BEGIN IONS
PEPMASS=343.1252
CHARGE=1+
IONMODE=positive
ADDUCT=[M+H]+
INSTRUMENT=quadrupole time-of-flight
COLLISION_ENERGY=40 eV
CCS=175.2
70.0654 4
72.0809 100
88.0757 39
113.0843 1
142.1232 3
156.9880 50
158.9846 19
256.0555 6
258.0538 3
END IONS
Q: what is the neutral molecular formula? C16H23ClN2O2S
Any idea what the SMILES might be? CC(C)(CNC(=O)CSc1ccc(Cl)cc1)N1CCOCC1
Can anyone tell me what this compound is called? 2-[(4-chlorophenyl)sulfanyl]-N-[2-methyl-2-(morpholin-4-yl)propyl]acetamide
